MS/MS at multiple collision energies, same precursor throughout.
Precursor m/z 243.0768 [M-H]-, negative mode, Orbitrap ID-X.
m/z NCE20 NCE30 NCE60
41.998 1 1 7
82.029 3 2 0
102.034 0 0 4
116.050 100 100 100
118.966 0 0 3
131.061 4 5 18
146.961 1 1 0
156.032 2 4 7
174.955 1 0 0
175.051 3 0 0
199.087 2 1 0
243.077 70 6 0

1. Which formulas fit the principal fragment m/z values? 131.061 C8H7N2-; 116.050 C8H6N-
2. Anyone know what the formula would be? C13H12N2O3
3. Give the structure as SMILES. N#Cc1cccc(CN2C(=O)CCC2C(=O)O)c1
